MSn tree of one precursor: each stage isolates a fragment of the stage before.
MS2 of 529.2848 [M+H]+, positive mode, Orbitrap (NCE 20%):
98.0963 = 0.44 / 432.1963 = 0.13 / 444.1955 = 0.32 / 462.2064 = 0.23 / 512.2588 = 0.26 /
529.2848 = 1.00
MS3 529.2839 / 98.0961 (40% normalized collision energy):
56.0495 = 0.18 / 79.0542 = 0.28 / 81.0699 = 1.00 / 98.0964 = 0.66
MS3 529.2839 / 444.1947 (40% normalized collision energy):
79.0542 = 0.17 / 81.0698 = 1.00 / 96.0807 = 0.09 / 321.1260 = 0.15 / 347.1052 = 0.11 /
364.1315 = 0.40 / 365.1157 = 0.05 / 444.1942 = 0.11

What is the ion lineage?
C29H34FN8O+, minus C23H22FN7O gives C6H12N+
C29H34FN8O+, minus C5H11N gives C24H23FN7O+
So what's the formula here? C29H33FN8O
Structure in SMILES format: NC1CCC(Nc2nc(Nc3ccc(C(=O)N4CCCCC4)cc3)c3ncn(-c4cccc(F)c4)c3n2)CC1
Compound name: Purfalcamine
